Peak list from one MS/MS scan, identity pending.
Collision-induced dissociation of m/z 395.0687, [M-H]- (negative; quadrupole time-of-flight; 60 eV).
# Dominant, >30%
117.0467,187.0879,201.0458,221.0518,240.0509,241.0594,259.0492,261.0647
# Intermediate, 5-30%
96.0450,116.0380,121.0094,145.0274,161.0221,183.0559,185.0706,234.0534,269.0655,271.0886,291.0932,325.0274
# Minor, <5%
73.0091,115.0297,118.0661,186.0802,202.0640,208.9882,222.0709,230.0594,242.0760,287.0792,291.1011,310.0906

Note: [M-H]- assumed; M = 395.0687 + 1.0073 = 396.0760 Da.
Mass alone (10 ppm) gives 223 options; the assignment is C18H15F3N2O3S, error +1.1 ppm, RDBE 11.
Fragment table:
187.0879 C11H11N2O-, loss of C7H3F3O2S
186.0802 C11H10N2O-, loss of C7H4F3O2S
185.0706 C11H9N2O-, loss of C7H5F3O2S
145.0274 C7H4F3-, loss of C11H10N2O3S
96.0450 C5H6NO-, loss of C13H8F3NO2S
Fragment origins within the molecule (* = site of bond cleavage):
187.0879 *Nc1cccc(-c2nc(C)c(C)o2)c1
186.0802 *Nc1cccc(-c2nc(C)c(C)o2)c1
185.0706 *Nc1cccc(-c2nc(C)c(C)o2)c1
145.0274 *c1ccc(C(F)(F)F)cc1
On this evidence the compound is N-[3-(4,5-dimethyl-1,3-oxazol-2-yl)phenyl]-4-(trifluoromethyl)benzene-1-sulfonamide (C18H15F3N2O3S), SMILES Cc1nc(-c2cccc(NS(=O)(=O)c3ccc(C(F)(F)F)cc3)c2)oc1C.
